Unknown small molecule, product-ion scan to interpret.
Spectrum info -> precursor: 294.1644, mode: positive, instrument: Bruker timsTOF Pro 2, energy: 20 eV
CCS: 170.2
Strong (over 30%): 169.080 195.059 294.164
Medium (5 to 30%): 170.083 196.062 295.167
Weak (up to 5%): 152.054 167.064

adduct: [M+H]+
neutral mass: 293.1562
formula: C15H23N3OS
rdbe: 6
groups: urea; piperidine; thiazole
smiles: O=C(NC1CCCCC1)N1CCC(c2nccs2)CC1
